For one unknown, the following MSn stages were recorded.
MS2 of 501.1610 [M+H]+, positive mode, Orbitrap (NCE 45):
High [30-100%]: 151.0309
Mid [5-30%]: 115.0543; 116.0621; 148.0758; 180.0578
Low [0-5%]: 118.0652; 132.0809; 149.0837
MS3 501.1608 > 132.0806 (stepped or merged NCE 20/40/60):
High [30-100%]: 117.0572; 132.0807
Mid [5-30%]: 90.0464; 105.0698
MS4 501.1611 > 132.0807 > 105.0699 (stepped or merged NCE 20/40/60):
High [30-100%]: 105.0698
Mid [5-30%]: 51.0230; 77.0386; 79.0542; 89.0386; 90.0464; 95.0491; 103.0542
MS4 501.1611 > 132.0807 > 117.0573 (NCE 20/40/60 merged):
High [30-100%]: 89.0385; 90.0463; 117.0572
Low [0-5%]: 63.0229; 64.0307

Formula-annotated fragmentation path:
C26H30ClN2O4S+ -(C17H20ClNO4S)-> C9H10N+ -(CHN)-> C8H9+
C26H30ClN2O4S+ -(C17H20ClNO4S)-> C9H10N+ -(CH3)-> C8H7N+
What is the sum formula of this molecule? C26H29ClN2O4S
Which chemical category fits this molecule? Sulfanilides
Propose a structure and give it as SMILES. COc1ccc(S(=O)(=O)N(CCO)c2ccccc2CN(C)CC=Cc2ccc(Cl)cc2)cc1
Substance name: kn-93
